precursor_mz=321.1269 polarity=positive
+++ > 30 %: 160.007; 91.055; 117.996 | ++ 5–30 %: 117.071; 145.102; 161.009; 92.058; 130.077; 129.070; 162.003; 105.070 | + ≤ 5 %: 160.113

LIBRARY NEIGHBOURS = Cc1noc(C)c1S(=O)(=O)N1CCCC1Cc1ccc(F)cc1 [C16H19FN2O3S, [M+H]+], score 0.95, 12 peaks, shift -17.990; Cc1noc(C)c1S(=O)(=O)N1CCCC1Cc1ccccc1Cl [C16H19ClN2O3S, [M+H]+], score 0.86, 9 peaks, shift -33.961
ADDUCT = [M+H]+
FORMULA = C16H20N2O3S
SMILES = Cc1noc(C)c1S(=O)(=O)N1CCCC1Cc1ccccc1
NAME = 4-[(2-benzylpyrrolidin-1-yl)sulfonyl]-3,5-dimethyl-1,2-oxazole
INSTRUMENT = Bruker timsTOF Pro 2
COLLISION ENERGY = 40 eV
CCS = 161.8
